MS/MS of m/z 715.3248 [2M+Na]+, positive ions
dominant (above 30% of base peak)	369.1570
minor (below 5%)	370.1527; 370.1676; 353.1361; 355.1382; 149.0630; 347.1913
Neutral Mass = 346.1681
Formula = C22H22N2O2
Precursor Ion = C44H44N4NaO4+
Instrument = Bruker timsTOF Pro 2
Collision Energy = stepped 20/40/60 eV
Ccs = 278.8
